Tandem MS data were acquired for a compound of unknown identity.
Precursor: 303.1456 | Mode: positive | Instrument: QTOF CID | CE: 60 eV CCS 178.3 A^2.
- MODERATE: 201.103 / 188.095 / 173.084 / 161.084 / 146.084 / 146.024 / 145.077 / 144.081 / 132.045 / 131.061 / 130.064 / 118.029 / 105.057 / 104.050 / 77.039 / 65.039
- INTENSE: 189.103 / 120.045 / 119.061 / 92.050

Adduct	[M+H]+
Formula	C15H18N4O3
Name	N-[4-(4,5-dimethyl-1,3-oxazol-2-yl)phenyl]-2-[(methylcarbamoyl)amino]acetamide
Smiles	CNC(=O)NCC(=O)Nc1ccc(-c2nc(C)c(C)o2)cc1
